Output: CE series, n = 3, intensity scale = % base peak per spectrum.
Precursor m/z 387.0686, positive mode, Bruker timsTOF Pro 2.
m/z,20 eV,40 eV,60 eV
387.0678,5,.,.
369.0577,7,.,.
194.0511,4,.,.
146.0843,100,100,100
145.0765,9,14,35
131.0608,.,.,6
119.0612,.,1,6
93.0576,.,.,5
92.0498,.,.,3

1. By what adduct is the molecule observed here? [M+H]+
2. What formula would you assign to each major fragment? 146.0843 C9H10N2+; 145.0765 C9H9N2+
3. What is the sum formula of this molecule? C18H15ClN4O2S
4. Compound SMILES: Cc1cccn2cc(CS(=O)Cc3noc(-c4ccc(Cl)cc4)n3)nc12
